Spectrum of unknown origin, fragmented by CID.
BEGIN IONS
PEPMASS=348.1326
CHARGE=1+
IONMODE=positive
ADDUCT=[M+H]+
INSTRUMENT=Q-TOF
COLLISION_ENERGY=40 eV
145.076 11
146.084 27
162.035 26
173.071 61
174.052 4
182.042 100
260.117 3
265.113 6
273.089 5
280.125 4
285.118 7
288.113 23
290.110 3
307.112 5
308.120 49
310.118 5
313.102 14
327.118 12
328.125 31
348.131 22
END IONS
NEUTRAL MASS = 347.1245
PRECURSOR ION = C18H17F3N3O+
FRAGMENTS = 328.125 C18H16F2N3O+, 313.102 C17H13F2N3O+, 308.120 C18H15FN3O+, 288.113 C18H14N3O+, 182.042 C9H6F2NO+, 173.071 C10H9N2O+, 162.035 C9H5FNO+, 146.084 C9H10N2+
NEUTRAL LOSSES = FH (hydrogen fluoride) to 328.125
FORMULA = C18H16F3N3O
RDBE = 11
GROUPS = amide; benzene ring; imidazole; trifluoromethyl
SMILES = Cc1ccc(NC(=O)c2ccc3c(c2)nc(C)n3C)cc1C(F)(F)F
